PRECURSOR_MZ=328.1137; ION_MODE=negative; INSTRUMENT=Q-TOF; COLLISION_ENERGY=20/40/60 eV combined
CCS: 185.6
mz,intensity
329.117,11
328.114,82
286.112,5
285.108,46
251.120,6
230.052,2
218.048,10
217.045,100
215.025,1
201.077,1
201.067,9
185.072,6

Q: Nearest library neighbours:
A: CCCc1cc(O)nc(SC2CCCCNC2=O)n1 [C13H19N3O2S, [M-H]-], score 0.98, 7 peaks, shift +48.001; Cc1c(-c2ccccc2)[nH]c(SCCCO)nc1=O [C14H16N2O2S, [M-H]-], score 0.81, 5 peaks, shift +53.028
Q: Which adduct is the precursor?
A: [M-H]-
Q: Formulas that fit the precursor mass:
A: C22H16FNO (-1.9 ppm), C17H19N3O2S (+3.6 ppm), C14H20F5NS (-8.2 ppm); 51 CHNOPSFCl formulas within 10 ppm
Q: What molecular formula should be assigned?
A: C17H19N3O2S
Q: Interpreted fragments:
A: 285.108 C16H17N2OS-, 217.045 C11H9N2OS-, 185.072 C11H9N2O-
Q: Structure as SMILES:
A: Cc1c(-c2ccccc2)[nH]c(SC2CCCCNC2=O)nc1=O
